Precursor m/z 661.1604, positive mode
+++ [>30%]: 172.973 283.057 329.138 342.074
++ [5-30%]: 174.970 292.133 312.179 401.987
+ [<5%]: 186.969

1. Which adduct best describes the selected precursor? [2M+Na]+
2. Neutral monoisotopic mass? 319.0854
3. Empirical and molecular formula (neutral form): C14H16F3NO2S
4. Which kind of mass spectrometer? Bruker timsTOF Pro 2
5. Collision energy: 60 eV
6. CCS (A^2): 236.9
